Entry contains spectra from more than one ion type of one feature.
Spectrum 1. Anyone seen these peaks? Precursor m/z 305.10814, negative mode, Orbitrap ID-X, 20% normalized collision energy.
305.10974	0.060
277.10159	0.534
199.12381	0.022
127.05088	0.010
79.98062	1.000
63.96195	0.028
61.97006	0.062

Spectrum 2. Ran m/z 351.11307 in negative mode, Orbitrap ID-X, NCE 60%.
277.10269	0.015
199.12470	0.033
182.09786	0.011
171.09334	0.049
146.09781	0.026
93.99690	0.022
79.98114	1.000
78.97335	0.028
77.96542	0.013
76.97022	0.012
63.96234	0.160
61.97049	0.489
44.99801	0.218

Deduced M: 306.1154 from 305.10814 as [M-H]-, 306.1149 from 351.11307 as [M+HCOO]-.
Q: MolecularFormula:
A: C14H18N4O2S
Q: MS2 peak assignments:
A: from the [M-H]- precursor, 79.98062 H2NO2S-; 61.97006 NOS-
Q: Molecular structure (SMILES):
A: NS(=O)(=O)CCc1cn(-c2cccc3c2CCCC3)nn1
